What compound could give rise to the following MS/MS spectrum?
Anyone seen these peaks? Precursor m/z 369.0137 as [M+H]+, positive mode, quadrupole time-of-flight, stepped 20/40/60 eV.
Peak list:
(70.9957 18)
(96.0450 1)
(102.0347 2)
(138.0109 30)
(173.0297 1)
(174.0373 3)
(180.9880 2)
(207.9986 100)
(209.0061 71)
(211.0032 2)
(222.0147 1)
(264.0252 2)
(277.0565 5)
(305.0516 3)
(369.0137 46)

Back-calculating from [M+H]+, 369.0137 - 1.0073 yields a neutral mass of 368.0064 Da.
Exam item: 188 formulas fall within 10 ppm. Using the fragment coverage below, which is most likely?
C12H8N4O8S +0.4 ppm, 100%
C18H6F2N2O3S -0.8 ppm, 100%
C15H13ClN2O3S2 +2.2 ppm, 100%
Tie-break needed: C15H13ClN2O3S2 = C12H8N4O8S on fragment coverage. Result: C15H13ClN2O3S2 (+2.2 ppm, RDBE 10).
Working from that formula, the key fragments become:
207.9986 C10H7ClNS+, loss of C5H7NO3S
174.0373 C10H8NS+, loss of C5H6ClNO3S
Compound: Cc1cc(CS(=O)(=O)Cc2csc(-c3ccccc3Cl)n2)on1; Formula: C15H13ClN2O3S2
